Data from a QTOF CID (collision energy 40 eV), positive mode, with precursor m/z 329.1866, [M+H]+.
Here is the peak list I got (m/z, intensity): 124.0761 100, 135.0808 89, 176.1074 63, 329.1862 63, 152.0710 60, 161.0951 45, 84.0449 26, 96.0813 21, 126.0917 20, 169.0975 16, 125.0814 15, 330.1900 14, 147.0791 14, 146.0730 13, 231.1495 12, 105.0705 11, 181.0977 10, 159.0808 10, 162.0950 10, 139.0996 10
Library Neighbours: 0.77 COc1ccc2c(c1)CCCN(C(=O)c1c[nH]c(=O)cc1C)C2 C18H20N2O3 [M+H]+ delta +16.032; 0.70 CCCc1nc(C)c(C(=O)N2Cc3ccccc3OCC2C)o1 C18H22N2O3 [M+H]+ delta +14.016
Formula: C19H24N2O3
Groups: amide, methoxy, benzene ring
Smiles: COc1ccc2c(c1)CCCN(C(=O)c1oc(C(C)C)nc1C)C2
